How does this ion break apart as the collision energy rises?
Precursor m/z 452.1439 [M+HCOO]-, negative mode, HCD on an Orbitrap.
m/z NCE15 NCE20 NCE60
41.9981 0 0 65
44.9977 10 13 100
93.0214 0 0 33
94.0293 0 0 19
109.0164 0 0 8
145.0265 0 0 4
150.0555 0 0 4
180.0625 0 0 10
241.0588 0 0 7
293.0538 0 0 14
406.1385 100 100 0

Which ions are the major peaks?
406.1385 C20H19F3N3O3-, 293.0538 C14H8F3N2O2-, 94.0293 C5H4NO-, 93.0214 C5H3NO-, 41.9981 CNO-
Chemical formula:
C20H20F3N3O3
Please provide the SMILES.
FC(F)(F)c1ccc(C2C(=O)NCCN2C(=O)c2cncc(OC(C)C)c2)cc1
